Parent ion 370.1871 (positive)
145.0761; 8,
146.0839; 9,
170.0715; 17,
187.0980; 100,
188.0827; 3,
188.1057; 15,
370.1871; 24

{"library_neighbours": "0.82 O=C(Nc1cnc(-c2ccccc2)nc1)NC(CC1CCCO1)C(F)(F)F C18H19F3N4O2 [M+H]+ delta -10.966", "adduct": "[M+H]+", "formula": "C19H23N5O3", "fragments": "188.1057 C10H12N4+; 187.0980 C10H11N4+; 170.0715 C10H8N3+", "class": "Organoheterocyclic compounds > Diazanaphthalenes > Benzodiazines", "smiles": "COc1cc(NCc2ccc3nc(N)nc(N)c3c2C)cc(OC)c1OC", "name": "trimetrexate", "instrument": "Orbitrap ID-X", "collision_energy": "NCE 20/30/60 merged"}
